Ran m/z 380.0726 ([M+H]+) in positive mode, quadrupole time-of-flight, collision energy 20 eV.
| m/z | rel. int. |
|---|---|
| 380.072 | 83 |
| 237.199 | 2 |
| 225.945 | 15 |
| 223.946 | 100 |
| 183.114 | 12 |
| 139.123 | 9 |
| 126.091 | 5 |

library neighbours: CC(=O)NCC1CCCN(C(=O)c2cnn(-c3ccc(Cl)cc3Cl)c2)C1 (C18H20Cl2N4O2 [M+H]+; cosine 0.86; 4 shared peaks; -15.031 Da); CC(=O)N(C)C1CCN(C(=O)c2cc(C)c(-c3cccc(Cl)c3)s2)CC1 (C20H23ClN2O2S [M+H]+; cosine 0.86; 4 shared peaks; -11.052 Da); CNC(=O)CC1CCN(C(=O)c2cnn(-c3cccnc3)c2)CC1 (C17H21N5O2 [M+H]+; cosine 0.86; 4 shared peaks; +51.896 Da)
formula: C15H18BrN5O2
rdbe: 9
name: 2-(1-{6-bromopyrazolo[1,5-a]pyrimidine-3-carbonyl}piperidin-4-yl)-N-methylacetamide
smiles: CNC(=O)CC1CCN(C(=O)c2cnn3cc(Br)cnc23)CC1
